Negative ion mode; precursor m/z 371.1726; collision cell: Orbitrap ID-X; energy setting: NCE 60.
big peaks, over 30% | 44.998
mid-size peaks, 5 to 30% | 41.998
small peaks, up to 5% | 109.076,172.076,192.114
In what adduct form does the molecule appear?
[M+HCOO]-
Which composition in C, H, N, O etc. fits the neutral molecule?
C18H22N4O2
Which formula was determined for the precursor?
C19H23N4O4-
Identify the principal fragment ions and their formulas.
41.998 CNO-
